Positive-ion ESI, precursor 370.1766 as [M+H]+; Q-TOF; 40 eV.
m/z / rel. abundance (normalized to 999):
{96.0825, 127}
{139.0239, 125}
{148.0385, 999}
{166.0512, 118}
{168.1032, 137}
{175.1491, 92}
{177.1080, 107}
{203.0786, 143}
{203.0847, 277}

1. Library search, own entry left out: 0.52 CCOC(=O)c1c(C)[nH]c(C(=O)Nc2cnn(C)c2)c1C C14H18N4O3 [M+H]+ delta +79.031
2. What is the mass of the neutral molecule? 369.1689
3. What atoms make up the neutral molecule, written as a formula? C20H23N3O4
4. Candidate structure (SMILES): N1(c2cccc(NC(=O)c3[nH]c(C)c(C(=O)OCC)c3C)c2)CCCC1=O
